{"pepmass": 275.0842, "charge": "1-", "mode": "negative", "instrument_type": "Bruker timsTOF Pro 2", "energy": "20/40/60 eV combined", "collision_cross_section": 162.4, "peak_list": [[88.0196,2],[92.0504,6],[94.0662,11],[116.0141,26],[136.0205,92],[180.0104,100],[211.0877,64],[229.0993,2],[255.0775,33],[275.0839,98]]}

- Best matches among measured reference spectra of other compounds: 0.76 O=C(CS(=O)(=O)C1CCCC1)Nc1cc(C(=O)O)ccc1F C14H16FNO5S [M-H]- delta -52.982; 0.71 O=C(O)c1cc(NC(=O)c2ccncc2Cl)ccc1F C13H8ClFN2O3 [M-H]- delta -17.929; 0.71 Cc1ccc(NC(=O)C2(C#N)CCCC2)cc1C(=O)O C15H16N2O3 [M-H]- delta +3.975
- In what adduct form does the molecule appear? [M-H]-
- Neutral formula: C14H13FN2O3
- Substructures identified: carboxylic acid; amide; nitrile; benzene ring; aryl fluoride
- Molecule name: 4-(1-cyanocyclopentaneamido)-3-fluorobenzoic acid
- Give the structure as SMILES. N#CC1(C(=O)Nc2ccc(C(=O)O)cc2F)CCCC1
